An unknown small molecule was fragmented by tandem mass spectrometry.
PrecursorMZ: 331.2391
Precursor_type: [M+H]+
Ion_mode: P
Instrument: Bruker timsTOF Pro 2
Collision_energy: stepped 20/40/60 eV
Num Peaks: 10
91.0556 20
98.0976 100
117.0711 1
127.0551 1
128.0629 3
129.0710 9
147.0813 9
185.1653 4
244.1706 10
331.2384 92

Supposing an [M+H]+ ion, M works out to 331.2391 - 1.0073 = 330.2318 Da.
Candidate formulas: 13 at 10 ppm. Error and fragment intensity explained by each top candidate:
C13H30N8S +1.2 ppm, 85%
C20H30N2O2 +3.3 ppm, 100%
C15H28F2N6 -7.7 ppm, 86%
C13H27FN8O +8.0 ppm, 87%
Fragments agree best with C20H30N2O2, which has 7 rings plus double bonds and a +3.3 ppm error.
Annotated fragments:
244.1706 C16H22NO+, loss of morpholine (C4H9NO)
185.1653 C10H21N2O+, loss of C10H10O
147.0813 C10H11O+, loss of C10H20N2O
129.0710 C10H9+, loss of C10H22N2O2
128.0629 C10H8+, loss of C10H23N2O2
98.0976 C6H12N+, loss of C14H19NO2
91.0556 C7H7+, loss of C13H24N2O2; benzyl/tropylium
Cleaved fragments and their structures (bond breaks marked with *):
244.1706 *CC1CCN(C(=O)CCCc2ccccc2)CC1
185.1653 *N1CCC(CN2CCOCC2)CC1
147.0813 *C(=O)CCCc1ccccc1
98.0976 *CC1CCN(*)CC1
Candidate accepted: c1ccccc1CCCC(=O)N1CCC(CN2CCOCC2)CC1, C20H30N2O2.
